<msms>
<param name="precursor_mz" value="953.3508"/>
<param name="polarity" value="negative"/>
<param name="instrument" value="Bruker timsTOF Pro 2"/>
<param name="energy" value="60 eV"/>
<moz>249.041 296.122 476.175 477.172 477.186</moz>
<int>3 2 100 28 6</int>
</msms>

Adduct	[2M-H]-
Formula	C28H23N5O3
Groups	amide; imide; benzene ring
Smiles	O=C(Nc1cccc(-c2nnc3n2CCCCC3)c1)c1cccc(N2C(=O)c3ccccc3C2=O)c1
